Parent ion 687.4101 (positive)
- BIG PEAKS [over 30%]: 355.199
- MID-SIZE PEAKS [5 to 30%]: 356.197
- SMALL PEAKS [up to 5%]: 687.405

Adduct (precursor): [2M+Na]+. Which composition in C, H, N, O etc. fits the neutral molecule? C19H28N2O3. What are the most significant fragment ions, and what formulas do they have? 355.199 C19H28N2NaO3+. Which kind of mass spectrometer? Bruker timsTOF Pro 2. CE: 20 eV. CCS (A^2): 272.8.
